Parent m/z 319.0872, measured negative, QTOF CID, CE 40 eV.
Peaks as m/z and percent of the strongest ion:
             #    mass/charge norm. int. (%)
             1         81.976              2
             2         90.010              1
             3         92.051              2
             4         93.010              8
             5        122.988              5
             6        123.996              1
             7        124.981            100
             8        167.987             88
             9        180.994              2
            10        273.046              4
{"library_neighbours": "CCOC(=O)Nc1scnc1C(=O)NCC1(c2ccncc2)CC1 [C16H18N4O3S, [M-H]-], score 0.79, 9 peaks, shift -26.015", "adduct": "[M-H]-", "formula": "C14H16N4O3S", "smiles": "CCOC(=O)Nc1scnc1C(=O)NCCc1cccnc1"}
